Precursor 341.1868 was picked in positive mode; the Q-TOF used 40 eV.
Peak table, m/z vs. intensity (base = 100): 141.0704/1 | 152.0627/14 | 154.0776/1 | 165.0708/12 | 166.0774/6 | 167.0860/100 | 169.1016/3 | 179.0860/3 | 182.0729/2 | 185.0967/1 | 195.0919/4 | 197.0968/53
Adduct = [M+H]+
Formula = C20H24N2O3
Smiles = COc1cc(-c2ccccc2)ccc1CN1CC(OC)CC1C(N)=O
Name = (2S,4S)-4-methoxy-1-({3-methoxy-[1,1'-biphenyl]-4-yl}methyl)pyrrolidine-2-carboxamide
